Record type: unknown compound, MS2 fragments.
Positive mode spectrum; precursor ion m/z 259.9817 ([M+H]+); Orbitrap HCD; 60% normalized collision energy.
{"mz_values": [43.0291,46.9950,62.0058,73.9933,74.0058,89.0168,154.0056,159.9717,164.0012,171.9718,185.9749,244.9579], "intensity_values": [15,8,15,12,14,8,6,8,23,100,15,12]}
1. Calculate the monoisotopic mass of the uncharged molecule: 258.9738
2. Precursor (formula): C9H8Cl2N3S+
3. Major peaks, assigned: 244.9579 C8H5Cl2N3S+; 46.9950 CH3S+
4. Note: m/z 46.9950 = CH3S+
5. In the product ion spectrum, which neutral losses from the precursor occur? CH3 (a methyl radical) to 244.9579
6. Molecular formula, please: C9H7Cl2N3S
7. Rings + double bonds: 7
8. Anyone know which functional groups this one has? thioether; benzene ring; aryl chloride
9. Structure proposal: CSc1n[nH]c(-c2ccc(Cl)cc2Cl)n1
